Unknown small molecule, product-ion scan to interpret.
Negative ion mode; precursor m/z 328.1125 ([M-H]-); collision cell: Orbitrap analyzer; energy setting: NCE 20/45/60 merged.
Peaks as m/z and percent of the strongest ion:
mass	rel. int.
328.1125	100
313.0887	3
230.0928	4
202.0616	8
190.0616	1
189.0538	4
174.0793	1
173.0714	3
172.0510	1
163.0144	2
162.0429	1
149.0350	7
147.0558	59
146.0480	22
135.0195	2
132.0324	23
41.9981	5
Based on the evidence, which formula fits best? C17H19N3O2S
SMILES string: s1cccc1CC(C)CNC(=O)c1ccc2[nH]c(=O)n(C)c2c1
